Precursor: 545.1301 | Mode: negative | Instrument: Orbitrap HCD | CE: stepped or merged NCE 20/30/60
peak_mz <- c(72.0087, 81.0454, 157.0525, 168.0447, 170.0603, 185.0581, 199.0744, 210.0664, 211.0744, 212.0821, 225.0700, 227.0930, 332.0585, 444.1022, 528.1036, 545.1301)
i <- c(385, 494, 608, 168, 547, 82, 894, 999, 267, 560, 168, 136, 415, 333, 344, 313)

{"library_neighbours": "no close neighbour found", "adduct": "[M-H]-", "formula": "C25H22ClF3N6O3", "fragments": "212.0821 C12H10N3O-; 210.0664 C12H8N3O-; 81.0454 C4H5N2-", "name": "Telotristat", "smiles": "Cc1ccn(-c2cc(Cl)ccc2C(Oc2cc(-c3ccc(CC(N)C(=O)O)cc3)nc(N)n2)C(F)(F)F)n1"}
